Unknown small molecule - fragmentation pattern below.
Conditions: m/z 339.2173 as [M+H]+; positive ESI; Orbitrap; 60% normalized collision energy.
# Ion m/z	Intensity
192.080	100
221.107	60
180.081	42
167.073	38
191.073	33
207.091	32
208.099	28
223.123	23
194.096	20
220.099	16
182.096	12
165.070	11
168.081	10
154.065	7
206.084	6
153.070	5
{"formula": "C20H26N4O", "smiles": "CCN(CC)C(=O)NC1C=C2c3cccc4[nH]cc(c34)CC2N(C)C1", "name": "Lisuride"}
